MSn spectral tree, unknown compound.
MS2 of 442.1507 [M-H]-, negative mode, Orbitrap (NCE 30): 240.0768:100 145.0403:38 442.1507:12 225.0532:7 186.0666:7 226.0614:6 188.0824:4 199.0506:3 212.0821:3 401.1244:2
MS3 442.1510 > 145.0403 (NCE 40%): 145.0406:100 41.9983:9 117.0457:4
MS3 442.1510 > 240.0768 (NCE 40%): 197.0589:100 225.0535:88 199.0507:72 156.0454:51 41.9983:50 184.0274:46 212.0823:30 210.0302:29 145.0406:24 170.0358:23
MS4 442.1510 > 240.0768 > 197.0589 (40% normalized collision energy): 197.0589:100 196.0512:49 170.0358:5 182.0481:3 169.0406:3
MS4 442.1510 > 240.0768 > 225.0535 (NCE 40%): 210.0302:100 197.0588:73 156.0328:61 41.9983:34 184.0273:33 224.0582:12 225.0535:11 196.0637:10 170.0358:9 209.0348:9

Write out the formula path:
C24H20N5O4- -(C16H15N3O3)-> C8H5N2O-
C24H20N5O4- -(C11H10N2O2)-> C13H10N3O2- -(C2H3O)-> C11H7N3O-
C24H20N5O4- -(C11H10N2O2)-> C13H10N3O2- -(CH3)-> C12H7N3O2-
- Give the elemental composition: C24H21N5O4
- Can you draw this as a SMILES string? CC1C(=O)N2c3ccccc3C3(O)CC4C(=O)NC(C)(c5nc6ccccc6c(=O)n54)N1C23
- Assigned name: BRD-K35234321-001-01-9
